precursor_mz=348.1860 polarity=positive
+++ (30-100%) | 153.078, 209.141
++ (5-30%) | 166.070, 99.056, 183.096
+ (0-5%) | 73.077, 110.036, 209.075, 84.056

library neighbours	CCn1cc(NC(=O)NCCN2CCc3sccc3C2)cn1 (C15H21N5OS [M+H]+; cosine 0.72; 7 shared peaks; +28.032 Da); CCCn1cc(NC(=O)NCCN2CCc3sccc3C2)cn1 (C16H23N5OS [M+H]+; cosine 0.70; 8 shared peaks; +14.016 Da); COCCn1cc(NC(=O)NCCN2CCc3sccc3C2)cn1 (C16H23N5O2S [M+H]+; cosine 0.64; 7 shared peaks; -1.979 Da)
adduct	[M+H]+
neutral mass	347.1780
formula	C17H25N5OS
precursor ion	C17H26N5OS+
groups	tertiary amine; urea; thiophene; pyrazole
smiles	CC(C)(C)n1cc(NC(=O)NCCN2CCc3sccc3C2)cn1
instrument	Bruker timsTOF Pro 2
collision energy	40 eV
ccs	194.0
